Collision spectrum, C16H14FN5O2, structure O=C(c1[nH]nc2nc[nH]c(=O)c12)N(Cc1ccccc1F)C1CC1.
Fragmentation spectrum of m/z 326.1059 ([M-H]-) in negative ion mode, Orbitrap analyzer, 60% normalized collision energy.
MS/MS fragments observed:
Intense (> 30 %): 105.009
Moderate (5–30 %): 135.031 [C5H3N4O-] 134.023 [C5H2N4O-] 133.004 89.998 65.014 64.006 50.003
Faint (≤ 5 %): 251.057 [C13H7N4O2-] 184.015 183.012 92.025 69.020 66.009 62.003 [C4N-] 41.998 [CNO-]
